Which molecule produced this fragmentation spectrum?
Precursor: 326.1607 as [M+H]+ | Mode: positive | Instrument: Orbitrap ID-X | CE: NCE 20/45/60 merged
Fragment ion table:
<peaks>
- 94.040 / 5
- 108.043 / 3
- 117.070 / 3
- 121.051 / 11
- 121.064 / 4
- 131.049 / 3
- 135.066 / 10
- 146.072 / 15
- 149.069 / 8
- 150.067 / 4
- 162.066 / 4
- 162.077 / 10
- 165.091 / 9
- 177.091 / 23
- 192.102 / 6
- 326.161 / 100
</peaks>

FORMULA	C17H19N5O2
SMILES	COc1cc2c(cc1OC)CN(c1nccn3c(C)nnc13)CC2
